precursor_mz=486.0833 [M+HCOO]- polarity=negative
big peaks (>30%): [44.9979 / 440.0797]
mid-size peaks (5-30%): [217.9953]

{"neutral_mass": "441.0851", "formula": "C18H23N3O4S3", "smiles": "CN(C)C(=O)c1csc(S(=O)(=O)N2CCC(C(=O)NCc3cccs3)CC2)c1", "name": "1-{[4-(DIMETHYLCARBAMOYL)THIOPHEN-2-YL]SULFONYL}-N-[(THIOPHEN-2-YL)METHYL]PIPERIDINE-4-CARBOXAMIDE", "instrument": "Orbitrap ID-X", "collision_energy": "NCE 20"}
